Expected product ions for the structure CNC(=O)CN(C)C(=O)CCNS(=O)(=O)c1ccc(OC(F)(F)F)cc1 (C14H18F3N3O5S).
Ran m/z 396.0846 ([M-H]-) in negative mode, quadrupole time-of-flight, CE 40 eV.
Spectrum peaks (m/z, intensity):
84.991[121] = CF3O-
101.072[108] = C4H9N2O-
110.041[29]
176.033[73]
239.995[999] = C7H5F3NO3S-
CCS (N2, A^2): 183.4
